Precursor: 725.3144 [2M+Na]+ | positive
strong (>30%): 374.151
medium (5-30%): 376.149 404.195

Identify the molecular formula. C17H25N3O3S
What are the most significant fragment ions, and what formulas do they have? 374.151 C17H25N3NaO3S+
Calc. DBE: 7
Best-matching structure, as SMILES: CS(=O)(=O)N1CC(CNC(=O)NCC2CCCc3ccccc32)C1
Instrument: Bruker timsTOF Pro 2
Which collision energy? 40 eV
Collision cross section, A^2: 259.8
